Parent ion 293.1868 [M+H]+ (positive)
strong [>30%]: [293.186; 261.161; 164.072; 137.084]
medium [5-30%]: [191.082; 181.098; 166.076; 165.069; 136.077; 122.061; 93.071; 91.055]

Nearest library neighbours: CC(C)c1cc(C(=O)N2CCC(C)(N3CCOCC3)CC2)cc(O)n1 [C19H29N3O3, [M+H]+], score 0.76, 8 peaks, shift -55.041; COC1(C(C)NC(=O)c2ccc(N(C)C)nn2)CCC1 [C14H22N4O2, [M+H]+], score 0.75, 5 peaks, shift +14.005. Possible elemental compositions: C16H24N2O3 (+2.8 ppm), C14H26F2N2S (+3.6 ppm), C16H24F4 (-6.5 ppm), C13H28N2O3S (-8.7 ppm); 14 CHNOPSFCl formulas within 10 ppm. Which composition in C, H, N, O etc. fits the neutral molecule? C16H24N2O3. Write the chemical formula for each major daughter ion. 261.161 C15H21N2O2+; 191.082 C10H11N2O2+; 181.098 C9H13N2O2+; 164.072 C9H10NO2+; 137.084 C8H11NO+; 136.077 C8H10NO+; 122.061 C7H8NO+; 93.071 C7H9+. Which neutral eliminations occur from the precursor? CH4O (methanol) to 261.161. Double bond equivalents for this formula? 6. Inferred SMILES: COC(C)(CNC(=O)c1cc(O)nc(C(C)C)c1)C1CC1. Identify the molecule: N-(2-cyclopropyl-2-methoxypropyl)-2-hydroxy-6-(propan-2-yl)pyridine-4-carboxamide. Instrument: Bruker timsTOF Pro 2. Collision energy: stepped 20/40/60 eV. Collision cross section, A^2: 179.6.
